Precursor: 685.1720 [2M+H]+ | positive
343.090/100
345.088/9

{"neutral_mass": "342.0820", "formula": "C13H18N4O3S2", "instrument": "Bruker timsTOF Pro 2", "collision_energy": "20 eV", "ccs": "243.8"}
